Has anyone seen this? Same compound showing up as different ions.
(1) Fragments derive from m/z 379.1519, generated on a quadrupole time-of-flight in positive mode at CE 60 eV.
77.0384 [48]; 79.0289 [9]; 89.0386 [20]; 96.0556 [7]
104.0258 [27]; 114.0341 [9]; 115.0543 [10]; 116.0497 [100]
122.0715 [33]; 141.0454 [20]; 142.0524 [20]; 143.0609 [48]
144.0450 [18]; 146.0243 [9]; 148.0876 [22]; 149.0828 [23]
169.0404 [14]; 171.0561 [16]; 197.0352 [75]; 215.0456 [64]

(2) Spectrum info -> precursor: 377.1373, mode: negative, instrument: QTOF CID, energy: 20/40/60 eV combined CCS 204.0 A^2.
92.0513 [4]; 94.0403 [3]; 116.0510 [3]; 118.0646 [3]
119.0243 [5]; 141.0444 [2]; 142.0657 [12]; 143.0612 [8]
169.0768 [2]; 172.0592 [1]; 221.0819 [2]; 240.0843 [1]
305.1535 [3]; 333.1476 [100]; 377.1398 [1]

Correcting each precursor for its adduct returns 378.1446 from 379.1519 as [M+H]+, 378.1446 from 377.1373 as [M-H]-.
Q: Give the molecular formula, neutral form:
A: C19H18N6O3
Q: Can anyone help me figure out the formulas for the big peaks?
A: from the [M-H]- precursor, 333.1476 C18H17N6O-, 305.1535 C17H17N6-, 143.0612 C9H7N2-, 94.0403 C4H4N3-
Q: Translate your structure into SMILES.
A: c1(-n2nc(C(=O)O)cc2C(=O)N2CCN(c3ncccn3)CC2)ccccc1
